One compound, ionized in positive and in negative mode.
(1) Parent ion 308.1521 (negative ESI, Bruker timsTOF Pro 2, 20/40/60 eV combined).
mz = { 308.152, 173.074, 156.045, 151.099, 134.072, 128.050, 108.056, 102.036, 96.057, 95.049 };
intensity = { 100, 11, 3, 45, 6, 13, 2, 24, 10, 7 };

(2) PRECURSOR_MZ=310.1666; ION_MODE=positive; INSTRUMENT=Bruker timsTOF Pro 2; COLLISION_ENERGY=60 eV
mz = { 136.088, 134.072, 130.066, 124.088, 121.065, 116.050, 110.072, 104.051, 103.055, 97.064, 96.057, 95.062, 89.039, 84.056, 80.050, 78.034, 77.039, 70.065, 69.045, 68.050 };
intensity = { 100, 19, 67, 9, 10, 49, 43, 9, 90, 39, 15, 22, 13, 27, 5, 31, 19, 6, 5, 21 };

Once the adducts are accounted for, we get 309.1594 from 308.1521 as [M-H]-; 309.1593 from 310.1666 as [M+H]+.
Molecular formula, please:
C17H19N5O
Fragment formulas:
from the [M-H]- precursor, 173.074 C10H9N2O-, 151.099 C7H11N4-, 128.050 C9H6N-, 102.036 C7H4N-, 96.057 C4H6N3-
Assigned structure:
Cc1nnc2n1CC(NC(=O)CCc1ccc(C#N)cc1)CC2
